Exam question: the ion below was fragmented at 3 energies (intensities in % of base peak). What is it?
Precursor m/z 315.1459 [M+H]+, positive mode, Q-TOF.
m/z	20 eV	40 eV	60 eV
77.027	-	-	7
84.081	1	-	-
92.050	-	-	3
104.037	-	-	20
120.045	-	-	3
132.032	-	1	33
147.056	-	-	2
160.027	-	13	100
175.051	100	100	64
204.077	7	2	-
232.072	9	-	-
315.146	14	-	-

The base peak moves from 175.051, C9H7N2O2+, at the lowest energy to 160.027, C8H4N2O2+, at the highest.
1. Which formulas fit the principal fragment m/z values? 175.051 C9H7N2O2+, 160.027 C8H4N2O2+, 132.032 C7H4N2O+, 104.037 C6H4N2+
2. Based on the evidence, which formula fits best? C16H18N4O3
3. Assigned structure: COc1cccn2ncc(C(=O)N3CC(=O)N(CC4CC4)C3)c12
4. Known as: 3-(cyclopropylmethyl)-1-{4-methoxypyrazolo[1,5-a]pyridine-3-carbonyl}imidazolidin-4-one
